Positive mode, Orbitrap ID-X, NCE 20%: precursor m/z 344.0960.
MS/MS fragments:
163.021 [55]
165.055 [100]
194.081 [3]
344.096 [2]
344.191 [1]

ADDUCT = [M+H]+
CANDIDATE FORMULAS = C12H23Cl2N3O2S (-0.2 ppm), C18H17NO4S (+2.6 ppm), C16H19F2NOS2 (+3.2 ppm); 42 CHNOPSFCl formulas within 5 ppm
FORMULA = C18H17NO4S
PRECURSOR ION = C18H18NO4S+
GROUPS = amide; methoxy; benzene ring; furan; thiophene
SMILES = COc1cccc(C(=O)NCc2cc(-c3ccoc3)cs2)c1OC
NAME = N-{[4-(furan-3-yl)thiophen-2-yl]methyl}-2,3-dimethoxybenzamide
